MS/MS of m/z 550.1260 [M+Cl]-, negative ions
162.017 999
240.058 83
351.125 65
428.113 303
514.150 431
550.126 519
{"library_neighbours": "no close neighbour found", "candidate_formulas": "C29H24F2N3O2P (-1.6 ppm), C22H25ClF3N5O4 (+3.7 ppm), C27H25ClF3N3O2 (-4.2 ppm); 206 CHNOPSFCl formulas within 5 ppm", "formula": "C27H25ClF3N3O2", "class": "Stilbenes", "smiles": "CC(NC(=O)C(C)(C)Oc1ccc(C(F)(F)F)cn1)C(Cc1ccc(Cl)cc1)c1cccc(C#N)c1", "instrument": "Orbitrap ID-X", "collision_energy": "20% (normalized)"}
